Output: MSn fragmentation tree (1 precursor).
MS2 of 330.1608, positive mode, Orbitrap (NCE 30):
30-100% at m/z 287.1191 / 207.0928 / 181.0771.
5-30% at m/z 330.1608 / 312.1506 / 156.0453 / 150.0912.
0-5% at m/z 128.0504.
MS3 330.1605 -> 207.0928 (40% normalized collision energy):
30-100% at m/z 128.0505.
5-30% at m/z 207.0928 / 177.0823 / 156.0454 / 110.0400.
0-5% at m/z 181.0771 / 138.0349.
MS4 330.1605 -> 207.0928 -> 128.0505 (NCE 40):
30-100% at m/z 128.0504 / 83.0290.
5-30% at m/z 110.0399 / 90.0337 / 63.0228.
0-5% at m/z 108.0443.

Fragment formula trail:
C18H21FN3O2+ -(C7H9NO)-> C11H12FN2O+
Question: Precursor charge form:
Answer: [M+H]+
Question: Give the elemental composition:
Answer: C18H20FN3O2
Question: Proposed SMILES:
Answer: COc1ccccc1N1CCN(C(=O)c2ccc(F)c(C)n2)CC1
